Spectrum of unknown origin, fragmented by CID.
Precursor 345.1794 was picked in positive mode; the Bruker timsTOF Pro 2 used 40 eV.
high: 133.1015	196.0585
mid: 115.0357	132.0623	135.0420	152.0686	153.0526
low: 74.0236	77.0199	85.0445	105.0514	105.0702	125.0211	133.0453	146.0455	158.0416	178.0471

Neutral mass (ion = [M+H]+): 345.1794 - 1.0073 = 344.1721 Da.
51 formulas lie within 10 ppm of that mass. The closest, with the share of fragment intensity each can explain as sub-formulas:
C12H21FN8O3 +0.2 ppm, 97%
C13H25N6O3P -1.3 ppm, 97%
C17H23F3N2O2 +2.8 ppm, 100%
C15H20N8O2 +3.5 ppm, 98%
C14H24N4O6 +7.4 ppm, 98%
Alternative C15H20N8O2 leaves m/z 77.0199 unexplained; C17H23F3N2O2 annotates it as C3H3F2+.
Given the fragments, C17H23F3N2O2 is the most plausible formula (+2.8 ppm; RDBE 6).
Fragment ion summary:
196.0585 C7H9F3NO2+, loss of C10H15N
178.0471 C7H7F3NO+, loss of C10H17NO
153.0526 C6H8F3O+, loss of C11H16N2O
152.0686 C6H9F3N+, loss of C11H15NO2
135.0420 C6H6F3+, loss of C11H18N2O2
133.1015 C10H13+, loss of C7H11F3N2O2
132.0623 C6H8F2N+, loss of C11H16FNO2
115.0357 C6H5F2+, loss of C11H19FN2O2
105.0514 C5H7F2+, loss of C12H17FN2O2
Annotation: Cc1cc(C)c(CNC(=O)N2CCC(O)(C(F)(F)F)CC2)c(C)c1, C17H23F3N2O2
